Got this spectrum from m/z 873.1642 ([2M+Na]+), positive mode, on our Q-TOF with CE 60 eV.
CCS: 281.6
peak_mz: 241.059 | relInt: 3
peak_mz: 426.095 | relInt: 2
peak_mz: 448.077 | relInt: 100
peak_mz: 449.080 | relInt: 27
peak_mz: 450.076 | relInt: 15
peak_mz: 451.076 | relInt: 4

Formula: C21H19N3O3S2
Smiles: Cc1nc(-c2cc3c(s2)CCN(C(=O)Cc2nc(-c4ccco4)oc2C)C3)cs1
